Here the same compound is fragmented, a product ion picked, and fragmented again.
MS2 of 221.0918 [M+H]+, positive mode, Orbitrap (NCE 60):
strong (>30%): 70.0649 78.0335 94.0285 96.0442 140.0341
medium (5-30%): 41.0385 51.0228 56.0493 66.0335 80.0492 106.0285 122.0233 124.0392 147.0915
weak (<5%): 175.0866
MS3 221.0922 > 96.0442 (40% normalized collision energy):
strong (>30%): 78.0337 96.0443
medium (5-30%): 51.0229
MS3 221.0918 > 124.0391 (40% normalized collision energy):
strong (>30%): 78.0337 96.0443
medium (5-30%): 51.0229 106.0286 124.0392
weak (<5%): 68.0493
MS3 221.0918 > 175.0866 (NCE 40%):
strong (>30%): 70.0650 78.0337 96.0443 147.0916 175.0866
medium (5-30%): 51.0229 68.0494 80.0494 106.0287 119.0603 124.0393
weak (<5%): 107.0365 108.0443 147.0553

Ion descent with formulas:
C11H13N2O3+ -(C6H7NO2)-> C5H6NO+
C11H13N2O3+ -(C5H7NO)-> C6H6NO2+
C11H13N2O3+ -(CH2O2)-> C10H11N2O+
FORMULA: C11H12N2O3
SMILES: O=C(O)c1cccc(C(=O)N2CCCC2)n1
